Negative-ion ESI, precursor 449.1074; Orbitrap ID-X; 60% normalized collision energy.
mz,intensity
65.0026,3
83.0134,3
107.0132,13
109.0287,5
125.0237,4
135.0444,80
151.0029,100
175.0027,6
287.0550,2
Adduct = [M-H]-
Neutral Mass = 450.1162
Formula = C21H22O11
Np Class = Shikimates and Phenylpropanoids > Flavonoids > Flavanones
Smiles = c1(C2CC(=O)c3c(O)cc(OC4OC(CO)C(O)C(O)C4O)cc3O2)ccc(O)c(O)c1
Name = Eriodictyol-7-O-glucoside
Reported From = Viscum coloratum, Viscum articulatum and others
